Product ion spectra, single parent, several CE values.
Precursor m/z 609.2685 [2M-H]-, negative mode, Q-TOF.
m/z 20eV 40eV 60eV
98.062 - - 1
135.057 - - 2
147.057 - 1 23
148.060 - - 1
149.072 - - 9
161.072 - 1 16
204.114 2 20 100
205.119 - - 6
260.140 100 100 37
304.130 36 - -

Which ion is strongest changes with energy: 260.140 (C14H18N3O2-) at the low end, 204.114 (C11H14N3O-) at the high end.
Top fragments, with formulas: 304.130 C15H18N3O4-, 260.140 C14H18N3O2-, 204.114 C11H14N3O-, 161.072 C9H9N2O-, 147.057 C8H7N2O-
Elemental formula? C15H19N3O4
Deduced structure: CC(C(=O)O)C(=O)N1CCN(c2ccc(C(N)=O)cc2)CC1
